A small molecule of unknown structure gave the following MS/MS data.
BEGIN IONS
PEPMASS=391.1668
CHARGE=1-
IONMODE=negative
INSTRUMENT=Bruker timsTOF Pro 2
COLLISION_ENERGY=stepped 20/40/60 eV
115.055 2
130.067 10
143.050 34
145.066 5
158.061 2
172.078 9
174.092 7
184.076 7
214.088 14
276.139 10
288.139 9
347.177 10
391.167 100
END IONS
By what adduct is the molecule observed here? [M-H]-. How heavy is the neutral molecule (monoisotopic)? 392.1736. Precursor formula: C23H23N2O4-. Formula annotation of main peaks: 347.177 C22H23N2O2-; 288.139 C20H18NO-; 276.139 C19H18NO-; 214.088 C13H12NO2-; 184.076 C12H10NO-; 172.078 C11H10NO-; 143.050 C10H7O-; 130.067 C9H8N-. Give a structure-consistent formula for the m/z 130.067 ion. C9H8N-. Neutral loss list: CO2 (carbon dioxide) to 347.177. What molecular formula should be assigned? C23H24N2O4. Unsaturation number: 13. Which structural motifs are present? carboxylic acid, amide, benzene ring. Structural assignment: CC(=O)N1CCc2ccccc2C1CC(=O)N1CCc2c(cccc2C(=O)O)C1.
